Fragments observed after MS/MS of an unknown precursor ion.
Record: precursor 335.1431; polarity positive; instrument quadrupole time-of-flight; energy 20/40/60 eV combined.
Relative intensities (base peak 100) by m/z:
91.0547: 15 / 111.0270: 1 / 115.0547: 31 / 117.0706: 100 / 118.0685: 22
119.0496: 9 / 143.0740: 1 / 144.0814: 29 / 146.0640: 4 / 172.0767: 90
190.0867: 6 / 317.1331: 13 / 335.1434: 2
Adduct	[M+H]+
Neutral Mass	334.1351
Precursor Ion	C17H23N2O3S+
Formula	C17H22N2O3S
Rdbe	8
Smiles	Cc1ccc(-c2nc(CS(=O)CC(=O)NCC(C)C)co2)cc1
